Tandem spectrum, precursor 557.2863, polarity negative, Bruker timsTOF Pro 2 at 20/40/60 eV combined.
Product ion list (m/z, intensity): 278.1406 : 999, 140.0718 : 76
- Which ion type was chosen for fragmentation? [2M-H]-
- What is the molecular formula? C15H21NO4
- Which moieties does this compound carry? carboxylic acid; amide
- Translate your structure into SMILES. O=C(NC1CC2CC2(C(=O)O)C1)C1CC2CCC(C1)O2
- What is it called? (1RS,3RS,5RS)-3-[(1R,3R,5S)-8-oxabicyclo[3.2.1]octane-3-amido]bicyclo[3.1.0]hexane-1-carboxylic acid
